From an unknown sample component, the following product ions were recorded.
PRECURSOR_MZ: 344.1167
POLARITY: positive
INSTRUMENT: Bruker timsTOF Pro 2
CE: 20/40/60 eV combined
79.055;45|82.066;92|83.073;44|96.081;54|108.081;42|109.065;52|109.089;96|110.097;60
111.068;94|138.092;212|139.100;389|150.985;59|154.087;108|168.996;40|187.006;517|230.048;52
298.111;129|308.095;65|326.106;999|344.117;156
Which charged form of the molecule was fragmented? [M+H]+
What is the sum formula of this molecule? C15H21NO6S
Substructures: carboxylic acid; sulfonamide; piperidine; furan
Tentative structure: Cc1oc(C)c(S(=O)(=O)N2CCCC3(CCOC3)C2)c1C(=O)O
Name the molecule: 2,5-dimethyl-4-{2-oxa-7-azaspiro[4.5]decane-7-sulfonyl}furan-3-carboxylic acid
